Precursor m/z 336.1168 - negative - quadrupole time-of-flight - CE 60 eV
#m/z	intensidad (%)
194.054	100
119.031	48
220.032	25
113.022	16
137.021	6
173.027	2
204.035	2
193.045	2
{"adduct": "[M-H]-", "neutral_mass": "337.1238", "precursor_ion": "C16H16F2N3O3-", "fragments": "194.054 C9H6F2N3-; 113.022 C6H3F2-", "formula": "C16H17F2N3O3", "rdbe": "9", "groups": "amide, benzene ring, pyrazole, aryl fluoride", "smiles": "O=C(COCC1CCCO1)Nc1cc(-c2c(F)cccc2F)[nH]n1"}
